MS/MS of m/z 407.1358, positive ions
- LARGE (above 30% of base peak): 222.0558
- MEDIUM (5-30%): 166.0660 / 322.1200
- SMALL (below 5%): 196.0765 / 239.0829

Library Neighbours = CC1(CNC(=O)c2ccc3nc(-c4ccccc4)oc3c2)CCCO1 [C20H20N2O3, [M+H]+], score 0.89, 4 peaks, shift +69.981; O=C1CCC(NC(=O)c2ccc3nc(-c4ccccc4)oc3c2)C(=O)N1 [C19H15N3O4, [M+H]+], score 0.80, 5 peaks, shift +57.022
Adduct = [M+H]+
Formula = C21H18N4O5
Fragments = 322.1200 C18H16N3O3+, 222.0558 C14H8NO2+, 166.0660 C12H8N+
Name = N-[3-(3-methyl-2,4,5-trioxoimidazolidin-1-yl)propyl]-2-phenyl-1,3-benzoxazole-6-carboxamide
Smiles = CN1C(=O)C(=O)N(CCCNC(=O)c2ccc3nc(-c4ccccc4)oc3c2)C1=O
Instrument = Bruker timsTOF Pro 2
Collision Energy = 40 eV
Ccs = 199.5
